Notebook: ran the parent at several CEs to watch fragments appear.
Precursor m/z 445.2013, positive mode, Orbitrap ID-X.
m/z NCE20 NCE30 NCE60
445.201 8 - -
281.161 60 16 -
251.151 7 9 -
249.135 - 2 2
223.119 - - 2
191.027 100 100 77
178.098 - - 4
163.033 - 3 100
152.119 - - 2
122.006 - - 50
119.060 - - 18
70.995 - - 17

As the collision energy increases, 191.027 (C9H7N2OS+) gives way to 163.033 (C8H7N2S+) as the dominant ion.
Identify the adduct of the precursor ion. [M+H]+
MolecularFormula: C21H28N6O3S
Enter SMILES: CCn1c(C2CCN(C(=O)c3sc(-n4cccc4)nc3C)CC2)nn(CCOC)c1=O
